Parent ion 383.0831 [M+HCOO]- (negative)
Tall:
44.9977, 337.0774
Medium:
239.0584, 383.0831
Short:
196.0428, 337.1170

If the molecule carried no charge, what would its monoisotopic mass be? 338.0856
Neutral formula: C16H19ClN2O2S
Precursor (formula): C17H20ClN2O4S-
Give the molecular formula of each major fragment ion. 337.0774 C16H18ClN2O2S-; 239.0584 C11H12ClN2O2-; 196.0428 C9H10NO2S-
Translate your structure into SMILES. CC(O)(CNC(=O)NCc1ccc(Cl)cc1)Cc1ccsc1
Which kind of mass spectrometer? Orbitrap ID-X
Collision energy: NCE 15
